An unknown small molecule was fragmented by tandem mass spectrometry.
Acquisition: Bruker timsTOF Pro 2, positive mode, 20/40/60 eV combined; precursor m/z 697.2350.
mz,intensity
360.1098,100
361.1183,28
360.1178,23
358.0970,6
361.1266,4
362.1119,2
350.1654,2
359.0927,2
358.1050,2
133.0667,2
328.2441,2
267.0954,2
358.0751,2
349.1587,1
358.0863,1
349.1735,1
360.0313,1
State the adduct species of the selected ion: [2M+Na]+
What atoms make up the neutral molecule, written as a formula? C19H16FN3O2
2D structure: c1(NC(=O)c2ccc(CNC(=O)c3ccc[nH]3)cc2)ccc(F)cc1
